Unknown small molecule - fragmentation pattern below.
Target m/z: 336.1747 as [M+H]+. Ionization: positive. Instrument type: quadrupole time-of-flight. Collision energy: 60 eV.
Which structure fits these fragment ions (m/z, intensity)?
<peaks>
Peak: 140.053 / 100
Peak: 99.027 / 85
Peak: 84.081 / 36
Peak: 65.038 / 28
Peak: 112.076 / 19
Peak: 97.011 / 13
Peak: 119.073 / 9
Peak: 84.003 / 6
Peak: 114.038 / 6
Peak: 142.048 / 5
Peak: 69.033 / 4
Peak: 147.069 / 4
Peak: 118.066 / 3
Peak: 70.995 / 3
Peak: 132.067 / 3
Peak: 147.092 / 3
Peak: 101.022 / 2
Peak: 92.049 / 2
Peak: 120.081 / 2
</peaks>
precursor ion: C17H26N3O2S+
formula: C17H25N3O2S
smiles: Cc1nc(C)c(C(C)NC(=O)C2CCCN(C(=O)C3CC3)C2)s1
